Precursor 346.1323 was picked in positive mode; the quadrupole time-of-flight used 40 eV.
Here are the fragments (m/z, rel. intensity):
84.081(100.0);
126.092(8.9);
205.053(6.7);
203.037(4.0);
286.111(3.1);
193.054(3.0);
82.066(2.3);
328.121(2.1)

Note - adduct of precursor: [M+H]+
Elemental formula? C18H20ClN3O2
Structural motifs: amide, benzene ring, pyridine, pyrrolidine, aryl chloride
Structure, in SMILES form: CC(=O)N1CCC(C)(C(=O)Nc2cccc3c(Cl)c(C)cnc23)C1
